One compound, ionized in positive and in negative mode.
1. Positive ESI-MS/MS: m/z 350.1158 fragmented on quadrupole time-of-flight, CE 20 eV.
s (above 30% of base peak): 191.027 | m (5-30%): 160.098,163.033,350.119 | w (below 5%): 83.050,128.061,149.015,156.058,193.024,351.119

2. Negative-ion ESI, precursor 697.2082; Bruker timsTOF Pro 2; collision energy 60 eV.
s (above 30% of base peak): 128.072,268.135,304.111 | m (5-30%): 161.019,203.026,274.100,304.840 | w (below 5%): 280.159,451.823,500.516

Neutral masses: 349.1085 from 350.1158 as [M+H]+; 349.1077 from 697.2082 as [2M-H]-.
Formula	C18H20ClNO4
Fragments	from the [M+H]+ precursor, 191.027 C11H8ClO+, 163.033 C10H8Cl+, 160.098 C7H14NO3+
Smiles	O=C(O)CN(C(=O)C1C2Cc3c(Cl)cccc3C21)C1CCOCC1
